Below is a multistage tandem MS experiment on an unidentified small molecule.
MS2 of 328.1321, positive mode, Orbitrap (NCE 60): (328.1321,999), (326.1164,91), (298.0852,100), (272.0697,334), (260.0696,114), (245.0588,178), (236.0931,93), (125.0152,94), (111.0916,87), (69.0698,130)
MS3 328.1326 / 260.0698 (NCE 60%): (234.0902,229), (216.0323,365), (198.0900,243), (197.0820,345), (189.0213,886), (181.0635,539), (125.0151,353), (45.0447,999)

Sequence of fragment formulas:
C17H19ClN5+, minus C5H8 gives C12H11ClN5+
How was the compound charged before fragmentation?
[M+H]+
What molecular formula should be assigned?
C17H18ClN5
Translate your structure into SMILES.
Cc1cc(Cl)ccc1-n1ncc2c(N3CCCCC3)ncnc21
